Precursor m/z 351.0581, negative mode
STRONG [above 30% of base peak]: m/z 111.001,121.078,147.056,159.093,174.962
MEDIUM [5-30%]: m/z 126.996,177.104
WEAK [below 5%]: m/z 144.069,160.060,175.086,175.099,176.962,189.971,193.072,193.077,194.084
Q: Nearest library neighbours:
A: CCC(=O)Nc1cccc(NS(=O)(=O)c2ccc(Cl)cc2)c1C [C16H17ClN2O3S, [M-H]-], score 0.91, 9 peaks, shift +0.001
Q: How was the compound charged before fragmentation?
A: [M-H]-
Q: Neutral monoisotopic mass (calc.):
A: 352.0648
Q: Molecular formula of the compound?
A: C16H17ClN2O3S
Q: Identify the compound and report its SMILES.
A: Cc1c(NC(=O)CC)cccc1NS(=O)(=O)c1cccc(Cl)c1
Q: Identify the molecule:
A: N-[3-(3-chlorobenzenesulfonamido)-2-methylphenyl]propanamide
Q: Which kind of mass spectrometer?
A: Bruker timsTOF Pro 2
Q: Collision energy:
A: 60 eV
Q: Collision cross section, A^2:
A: 179.8
